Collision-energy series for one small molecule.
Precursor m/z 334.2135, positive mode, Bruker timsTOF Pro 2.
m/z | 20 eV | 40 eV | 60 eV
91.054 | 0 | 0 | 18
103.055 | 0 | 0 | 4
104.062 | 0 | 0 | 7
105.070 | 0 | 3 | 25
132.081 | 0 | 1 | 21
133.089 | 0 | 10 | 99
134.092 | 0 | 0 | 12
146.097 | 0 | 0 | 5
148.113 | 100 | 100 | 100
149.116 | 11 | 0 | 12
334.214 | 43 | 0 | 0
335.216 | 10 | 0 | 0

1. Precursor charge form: [M+H]+
2. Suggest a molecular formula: C18H27N3O3
3. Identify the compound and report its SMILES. COC(=O)N1CCCN(C(=O)C(Cc2ccccc2)N(C)C)CC1
